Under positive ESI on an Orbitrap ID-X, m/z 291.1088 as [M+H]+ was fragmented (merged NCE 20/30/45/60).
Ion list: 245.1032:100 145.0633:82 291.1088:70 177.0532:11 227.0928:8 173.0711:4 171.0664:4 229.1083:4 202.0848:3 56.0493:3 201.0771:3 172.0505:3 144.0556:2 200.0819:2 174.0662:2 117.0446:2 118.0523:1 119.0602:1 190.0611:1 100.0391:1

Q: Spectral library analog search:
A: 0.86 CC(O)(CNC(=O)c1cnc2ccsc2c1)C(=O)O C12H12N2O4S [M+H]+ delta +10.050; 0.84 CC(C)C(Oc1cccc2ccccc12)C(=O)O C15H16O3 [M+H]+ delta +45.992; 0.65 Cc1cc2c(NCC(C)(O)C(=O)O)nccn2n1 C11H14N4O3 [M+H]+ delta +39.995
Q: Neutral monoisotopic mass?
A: 290.1015
Q: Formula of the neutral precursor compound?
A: C13H14N4O4
Q: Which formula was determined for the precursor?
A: C13H15N4O4+
Q: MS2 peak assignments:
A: 245.1032 C12H13N4O2+; 227.0928 C12H11N4O+; 145.0633 C8H7N3+
Q: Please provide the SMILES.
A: c1(C(=O)NCC(C)(O)C(=O)O)ccc(-n2ccnc2)nc1
